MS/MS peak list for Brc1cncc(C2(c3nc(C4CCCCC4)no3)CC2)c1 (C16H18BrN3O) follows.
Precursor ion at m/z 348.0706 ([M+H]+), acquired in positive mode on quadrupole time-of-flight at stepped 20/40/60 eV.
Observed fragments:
big peaks, >30% | 117.0578,195.9764,348.0712
mid-size peaks, 5-30% | 116.0500,223.9708
CCS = 184.1
